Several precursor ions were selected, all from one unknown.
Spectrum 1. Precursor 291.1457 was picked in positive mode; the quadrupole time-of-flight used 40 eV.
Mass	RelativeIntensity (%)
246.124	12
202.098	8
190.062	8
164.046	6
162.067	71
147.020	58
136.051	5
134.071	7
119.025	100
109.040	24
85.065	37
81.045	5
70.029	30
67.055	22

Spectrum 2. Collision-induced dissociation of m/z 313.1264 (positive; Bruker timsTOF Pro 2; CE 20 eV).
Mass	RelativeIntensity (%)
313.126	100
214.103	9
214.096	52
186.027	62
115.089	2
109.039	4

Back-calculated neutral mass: 290.1384 from 291.1457 as [M+H]+, 290.1372 from 313.1264 as [M+Na]+.
What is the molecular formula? C14H18N4O3. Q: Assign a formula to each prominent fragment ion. from the [M+H]+ precursor, 162.067 C8H8N3O+, 147.020 C7H3N2O2+, 119.025 C6H3N2O+, 85.065 C5H9O+, 70.029 C3H4NO+. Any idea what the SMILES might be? NC(=O)c1ccc(NC(=O)N2CCOCC3(CC3)C2)cn1.
